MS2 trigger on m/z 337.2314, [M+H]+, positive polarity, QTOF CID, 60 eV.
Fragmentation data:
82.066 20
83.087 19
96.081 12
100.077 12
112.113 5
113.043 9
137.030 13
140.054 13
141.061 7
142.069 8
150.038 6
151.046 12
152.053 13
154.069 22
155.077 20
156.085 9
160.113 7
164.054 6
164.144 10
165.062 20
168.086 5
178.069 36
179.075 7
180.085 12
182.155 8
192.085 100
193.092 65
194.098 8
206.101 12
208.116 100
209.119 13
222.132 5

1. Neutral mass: 336.2235
2. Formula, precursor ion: C19H33N2OS+
3. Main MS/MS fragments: 208.116 C12H18NS+, 193.092 C11H15NS+, 192.085 C11H14NS+, 178.069 C10H12NS+, 165.062 C9H11NS+, 155.077 C8H13NS+, 154.069 C8H12NS+, 82.066 C5H8N+
4. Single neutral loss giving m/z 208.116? C7H15NO
5. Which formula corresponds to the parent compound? C19H32N2OS
6. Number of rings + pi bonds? 5
7. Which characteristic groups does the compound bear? alcohol, tertiary amine, piperidine, thiazole
8. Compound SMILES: CC(C)(C)c1csc(CC2(O)CCN(CC3CCCC3)CC2)n1
9. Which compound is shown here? 4-[(4-tert-butyl-1,3-thiazol-2-yl)methyl]-1-(cyclopentylmethyl)piperidin-4-ol
